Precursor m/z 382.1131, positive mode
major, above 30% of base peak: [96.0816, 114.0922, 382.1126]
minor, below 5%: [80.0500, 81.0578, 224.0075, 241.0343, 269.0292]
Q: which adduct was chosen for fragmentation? [M+H]+. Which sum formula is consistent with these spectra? C17H24BrN3O2. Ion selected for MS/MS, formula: C17H25BrN3O2+. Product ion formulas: 269.0292 C11H14BrN2O+, 114.0922 C6H12NO+, 96.0816 C6H10N+, 81.0578 C5H7N+. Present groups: amide, alcohol, tertiary amine, aniline nitrogen, benzene ring, pyrrolidine, aryl bromide. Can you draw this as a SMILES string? CN1CC(O)CC1(C)C(=O)NC1CCN(c2ccccc2Br)C1. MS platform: Bruker timsTOF Pro 2. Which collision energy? 20/40/60 eV combined. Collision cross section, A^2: 181.6.
